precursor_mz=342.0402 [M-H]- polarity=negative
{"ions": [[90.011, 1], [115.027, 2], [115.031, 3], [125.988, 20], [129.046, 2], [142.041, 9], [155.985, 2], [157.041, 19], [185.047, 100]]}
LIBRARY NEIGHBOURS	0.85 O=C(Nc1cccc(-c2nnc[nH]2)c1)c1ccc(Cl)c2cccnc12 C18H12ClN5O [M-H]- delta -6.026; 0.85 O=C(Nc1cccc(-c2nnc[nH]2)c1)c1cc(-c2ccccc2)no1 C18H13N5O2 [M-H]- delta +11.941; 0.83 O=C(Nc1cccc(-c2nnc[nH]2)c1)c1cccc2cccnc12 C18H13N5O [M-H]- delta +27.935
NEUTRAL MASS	343.0472
CANDIDATE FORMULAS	C15H10ClN5O3 (+0.8 ppm), C13H14FN3O3S2 (+4.1 ppm), C13H7ClFN9 (-6.5 ppm), C12H10FN3O8 (+6.7 ppm); 113 CHNOPSFCl formulas within 10 ppm
FORMULA	C15H10ClN5O3
PRECURSOR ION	C15H9ClN5O3-
GROUPS	amide; nitro; benzene ring; aryl chloride
SMILES	O=C(Nc1ccc(-c2nnc[nH]2)cc1)c1cc(Cl)cc([N+](=O)[O-])c1
NAME	3-chloro-5-nitro-N-[4-(4H-1,2,4-triazol-3-yl)phenyl]benzamide
INSTRUMENT	Bruker timsTOF Pro 2
COLLISION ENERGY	60 eV
CCS	178.2
